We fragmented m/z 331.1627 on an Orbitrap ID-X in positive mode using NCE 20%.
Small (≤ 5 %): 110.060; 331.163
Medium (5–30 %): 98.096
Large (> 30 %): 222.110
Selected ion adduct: [M+H]+
Neutral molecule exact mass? 330.1555
Which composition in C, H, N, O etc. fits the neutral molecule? C16H21F3N2O2
Give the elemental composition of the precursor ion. C16H22F3N2O2+
What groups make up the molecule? amide, pyridine, piperidine, trifluoromethyl
Deduced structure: Cc1cccnc1OCC1CCN(C(=O)CCC(F)(F)F)CC1
